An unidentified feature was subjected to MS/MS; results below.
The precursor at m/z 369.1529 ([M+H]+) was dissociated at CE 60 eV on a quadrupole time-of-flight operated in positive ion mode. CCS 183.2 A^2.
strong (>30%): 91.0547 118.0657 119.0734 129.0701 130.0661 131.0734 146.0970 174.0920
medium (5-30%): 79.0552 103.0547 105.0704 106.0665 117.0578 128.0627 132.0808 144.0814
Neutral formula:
C20H18F2N4O
Connectivity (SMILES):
c12ccccc1c(NCc1cccc(N3CCCC3=O)c1)nc(C(F)F)n2
